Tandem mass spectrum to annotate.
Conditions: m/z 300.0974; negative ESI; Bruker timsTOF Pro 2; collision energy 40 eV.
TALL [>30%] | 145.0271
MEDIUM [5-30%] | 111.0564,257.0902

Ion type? [M-H]-. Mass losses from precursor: CHNO (isocyanic acid) to 257.0902. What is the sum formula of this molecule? C13H14F3N3O2. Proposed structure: NC(=O)N1CCC(NC(=O)c2cccc(C(F)(F)F)c2)C1.
